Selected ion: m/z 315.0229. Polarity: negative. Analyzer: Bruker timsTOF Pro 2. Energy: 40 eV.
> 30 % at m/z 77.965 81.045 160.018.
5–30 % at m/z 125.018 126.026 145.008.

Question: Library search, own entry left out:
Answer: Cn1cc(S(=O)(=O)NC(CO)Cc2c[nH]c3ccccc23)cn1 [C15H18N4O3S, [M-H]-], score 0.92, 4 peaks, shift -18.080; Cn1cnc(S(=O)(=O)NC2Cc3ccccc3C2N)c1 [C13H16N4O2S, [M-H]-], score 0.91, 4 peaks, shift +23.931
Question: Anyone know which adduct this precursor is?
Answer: [M-H]-
Question: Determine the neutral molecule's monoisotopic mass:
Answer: 316.0300
Question: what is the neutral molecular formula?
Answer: C10H12N4O4S2
Question: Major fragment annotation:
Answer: 160.018 C4H6N3O2S-, 145.008 C4H5N2O2S-, 126.026 C5H6N2S-, 125.018 C5H5N2S-, 81.045 C4H5N2-, 77.965 NO2S-
Question: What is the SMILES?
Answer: Cc1sc(CNS(=O)(=O)c2cnn(C)c2)nc1C(=O)O
